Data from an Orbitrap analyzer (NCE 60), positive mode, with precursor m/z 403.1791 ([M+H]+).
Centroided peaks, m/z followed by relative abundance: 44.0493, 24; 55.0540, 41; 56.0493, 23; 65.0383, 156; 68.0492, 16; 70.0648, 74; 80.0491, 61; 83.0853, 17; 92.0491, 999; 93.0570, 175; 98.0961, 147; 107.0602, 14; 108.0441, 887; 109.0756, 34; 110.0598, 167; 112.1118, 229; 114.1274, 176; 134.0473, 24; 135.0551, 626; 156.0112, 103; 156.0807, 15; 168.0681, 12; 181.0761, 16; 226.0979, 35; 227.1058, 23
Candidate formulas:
C17H30ClF3N2OS (-0.3 ppm), C20H26N4O3S (-1.8 ppm), C20H23FN4O4 (+3.7 ppm), C12H25ClF6N6 (-3.8 ppm); 62 CHNOPSFCl formulas within 5 ppm
Assigned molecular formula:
C20H26N4O3S
For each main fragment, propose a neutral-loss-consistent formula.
135.0551 C7H7N2O+; 114.1274 C7H16N+; 112.1118 C7H14N+; 93.0570 C6H7N+; 92.0491 C6H6N+
Give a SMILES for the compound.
CC1CC(C)CN(S(=O)(=O)c2ccc(NC(=O)NCc3cccnc3)cc2)C1
